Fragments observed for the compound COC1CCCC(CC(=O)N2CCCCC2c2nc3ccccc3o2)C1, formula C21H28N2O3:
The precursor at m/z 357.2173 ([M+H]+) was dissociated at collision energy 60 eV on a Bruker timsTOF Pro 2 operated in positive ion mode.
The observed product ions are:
123.0810: 3 "C8H11O+"; 120.0448: 33 "C7H6NO+"; 113.0965: 2 "C7H13O+"; 105.0707: 7 "C8H9+"; 95.0859: 100 "C7H11+"; 93.0706: 9 "C7H9+"; 93.0337: 2 "C6H5O+"; 91.0547: 2 "C7H7+"; 84.0808: 82 "C5H10N+"; 81.0699: 77 "C6H9+"; 79.0544: 30 "C6H7+"; 77.0385: 10 "C6H5+"; 67.0544: 20 "C5H7+"; 65.0389: 2 "C5H5+"
CCS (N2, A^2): 189.5
